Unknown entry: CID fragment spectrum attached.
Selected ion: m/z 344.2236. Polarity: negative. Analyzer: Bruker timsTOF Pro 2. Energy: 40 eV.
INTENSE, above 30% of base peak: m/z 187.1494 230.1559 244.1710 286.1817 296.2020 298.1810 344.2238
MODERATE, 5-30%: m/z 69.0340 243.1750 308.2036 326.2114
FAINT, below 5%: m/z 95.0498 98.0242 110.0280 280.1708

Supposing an [M-H]- ion, M works out to 344.2236 + 1.0073 = 345.2309 Da.
Candidate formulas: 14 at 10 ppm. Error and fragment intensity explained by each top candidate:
C21H31NO3 +1.4 ppm, 97%
C11H29F2N7O3 +2.6 ppm, 95%
C15H32N5O2P +4.4 ppm, 80%
C14H28FN7O2 +5.9 ppm, 98%
C17H27N7O +9.2 ppm, 86%
Equal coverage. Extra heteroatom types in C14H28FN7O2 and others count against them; C21H31NO3 stands (+1.4 ppm, RDBE 7).
Interpretation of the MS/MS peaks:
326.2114 C21H28NO2-, loss of water (H2O)
298.1810 C19H24NO2-, loss of C2H6O
296.2020 C20H26NO-, loss of CH4O2
286.1817 C18H24NO2-, loss of C3H6O
244.1710 C16H22NO-, loss of C5H8O2
230.1559 C15H20NO-, loss of C6H10O2
187.1494 C14H19-, loss of C7H11NO3
This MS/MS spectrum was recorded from CC1(C)CCC(C)(C)c2cc(C(=O)NCC3(O)CCOCC3)ccc21, which has the formula C21H31NO3.
